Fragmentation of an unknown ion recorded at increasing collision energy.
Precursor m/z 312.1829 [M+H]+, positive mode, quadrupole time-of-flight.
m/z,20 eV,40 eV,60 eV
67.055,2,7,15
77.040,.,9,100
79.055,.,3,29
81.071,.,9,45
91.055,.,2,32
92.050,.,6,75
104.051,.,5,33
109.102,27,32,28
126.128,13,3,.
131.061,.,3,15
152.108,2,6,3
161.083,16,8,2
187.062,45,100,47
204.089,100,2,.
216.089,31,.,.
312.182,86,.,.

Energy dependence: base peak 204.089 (C9H10N5O+) at low CE -> 77.040 (C6H5+) at high CE.
Fragments	216.089 C10H10N5O+; 204.089 C9H10N5O+; 187.062 C9H7N4O+; 161.083 C8H9N4+; 126.128 C8H16N+; 109.102 C8H13+; 104.051 C7H6N+; 92.050 C6H6N+
Formula	C17H21N5O
Smiles	C(=O)(Nc1cnn(-c2ccccc2)n1)N1CCC1C1CCCC1
